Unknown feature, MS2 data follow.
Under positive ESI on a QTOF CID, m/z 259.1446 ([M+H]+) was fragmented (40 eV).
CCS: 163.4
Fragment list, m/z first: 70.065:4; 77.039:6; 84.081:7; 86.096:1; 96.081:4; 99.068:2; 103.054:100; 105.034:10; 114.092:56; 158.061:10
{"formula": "C15H18N2O2", "name": "2-methyl-4-[(5-phenyl-1,3-oxazol-2-yl)methyl]morpholine", "smiles": "CC1CN(Cc2ncc(-c3ccccc3)o2)CCO1"}
